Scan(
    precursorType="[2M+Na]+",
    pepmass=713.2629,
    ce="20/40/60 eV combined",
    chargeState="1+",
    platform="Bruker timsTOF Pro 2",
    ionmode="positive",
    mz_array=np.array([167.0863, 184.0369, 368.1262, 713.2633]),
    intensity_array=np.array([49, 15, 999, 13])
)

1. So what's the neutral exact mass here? 345.1365
2. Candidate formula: C22H19NO3
3. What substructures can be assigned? ester; benzene ring; pyridine
4. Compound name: {[1,1'-biphenyl]-4-yl}methyl 2-oxo-1H,2H,5H,6H,7H-cyclopenta[b]pyridine-3-carboxylate
5. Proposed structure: O=C(OCc1ccc(-c2ccccc2)cc1)c1cc2c([nH]c1=O)CCC2
